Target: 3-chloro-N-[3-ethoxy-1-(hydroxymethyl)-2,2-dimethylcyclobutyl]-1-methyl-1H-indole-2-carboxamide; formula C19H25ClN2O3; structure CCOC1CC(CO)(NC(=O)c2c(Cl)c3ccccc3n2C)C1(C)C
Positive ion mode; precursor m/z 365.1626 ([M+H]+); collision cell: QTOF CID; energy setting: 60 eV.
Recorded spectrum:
123.0003:100 164.0273:30[C9H7ClN+] 192.0223:24[C10H7ClNO+]
CCS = 183.8
